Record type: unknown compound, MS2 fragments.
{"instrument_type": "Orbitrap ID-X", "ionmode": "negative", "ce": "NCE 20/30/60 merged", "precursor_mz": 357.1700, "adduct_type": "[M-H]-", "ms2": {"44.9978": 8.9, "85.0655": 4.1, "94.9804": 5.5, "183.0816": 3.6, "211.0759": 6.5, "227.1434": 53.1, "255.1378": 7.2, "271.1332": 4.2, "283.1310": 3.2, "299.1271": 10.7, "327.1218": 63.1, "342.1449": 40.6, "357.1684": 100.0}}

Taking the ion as [M-H]-, the neutral mass is 357.1700 + 1.0073 = 358.1773 Da.
31 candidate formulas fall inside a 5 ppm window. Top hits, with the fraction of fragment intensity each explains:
C15H27N4O4P +0.8 ppm, 97%
C21H26O5 -2.1 ppm, 94%
C10H28ClN8O2P +3.2 ppm, 97%
C14H26N6O3S -4.0 ppm, 97%
C14H32ClN2O4P -4.3 ppm, 96%
Fragment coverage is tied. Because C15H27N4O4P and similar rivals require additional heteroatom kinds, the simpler C21H26O5 is chosen (-2.1 ppm; RDBE 9).
Key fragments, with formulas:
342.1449 C20H22O5-, loss of a methyl radical (CH3)
327.1218 C19H19O5-, loss of C2H6
299.1271 C18H19O4-, loss of C3H6O
Observed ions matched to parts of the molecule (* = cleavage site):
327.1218 *Oc1c2cc(c(O)c1O*)CCCCC(O)CCc1ccc(O)c-2c1
Identity: Myricanol, C21H26O5, structure COc1c2cc(c(O)c1OC)CCCCC(O)CCc1ccc(O)c-2c1.
Pathway/superclass/class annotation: Shikimates and Phenylpropanoids; Diarylheptanoids
